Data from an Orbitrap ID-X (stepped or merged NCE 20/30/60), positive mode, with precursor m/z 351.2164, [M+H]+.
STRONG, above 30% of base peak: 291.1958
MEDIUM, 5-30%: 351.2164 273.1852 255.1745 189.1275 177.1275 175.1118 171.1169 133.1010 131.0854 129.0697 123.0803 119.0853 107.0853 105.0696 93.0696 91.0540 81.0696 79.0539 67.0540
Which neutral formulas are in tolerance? C14H23FN10 (0.0 ppm), C20H30O5 (-0.6 ppm), C14H31N4O4P (+2.4 ppm), C21H26N4O (-4.4 ppm); 14 CHNOPSFCl formulas within 5 ppm. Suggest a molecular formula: C20H30O5. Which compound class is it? Fatty Acyls / Fatty acids and conjugates. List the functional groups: carboxylic acid; ester; ketone. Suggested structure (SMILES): CCC=CCC1=C(CCCCC(CCC(=O)O)OC(C)=O)CCC1=O.
